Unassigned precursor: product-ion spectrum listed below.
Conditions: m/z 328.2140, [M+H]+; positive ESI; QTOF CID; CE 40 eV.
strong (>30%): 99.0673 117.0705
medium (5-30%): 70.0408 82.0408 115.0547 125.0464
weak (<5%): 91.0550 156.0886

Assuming [M+H]+, subtracting the adduct gives 328.2140 - 1.0073 = 327.2067 Da for the neutral.
Formula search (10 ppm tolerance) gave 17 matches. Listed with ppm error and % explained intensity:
C15H26FN5O2 -1.0 ppm, 96%
C18H25N5O +2.5 ppm, 100%
C16H30N3O2P -2.6 ppm, 96%
C15H29N5OS -7.8 ppm, 96%
Formula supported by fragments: C18H25N5O, +2.5 ppm, RDBE 9.
Taking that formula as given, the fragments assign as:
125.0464 C4H5N4O+, loss of C14H21N
117.0705 C9H9+, loss of C9H17N5O
115.0547 C9H7+, loss of C9H19N5O
99.0673 C3H7N4+, loss of C15H19NO
91.0550 C7H7+, loss of C11H19N5O; benzyl/tropylium
82.0408 C3H4N3+, loss of C15H22N2O
70.0408 C2H4N3+, loss of C16H22N2O
Conclusion: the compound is CN(C(=O)NCc1ncnn1C(C)(C)C)C1CCc2ccccc21, formula C18H25N5O.
